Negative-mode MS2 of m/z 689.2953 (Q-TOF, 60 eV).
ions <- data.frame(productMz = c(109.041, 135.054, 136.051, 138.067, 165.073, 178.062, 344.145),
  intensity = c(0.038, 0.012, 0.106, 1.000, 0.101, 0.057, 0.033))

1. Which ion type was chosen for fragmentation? [2M-H]-
2. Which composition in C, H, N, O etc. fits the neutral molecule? C18H23N3O2S
3. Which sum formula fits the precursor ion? C36H45N6O4S2-
4. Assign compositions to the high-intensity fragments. 178.062 C8H8N3O2-; 138.067 C6H8N3O-; 136.051 C6H6N3O-
5. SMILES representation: Cc1cc(=O)[nH]c(CNC(=O)CSc2ccc(C(C)(C)C)cc2)n1
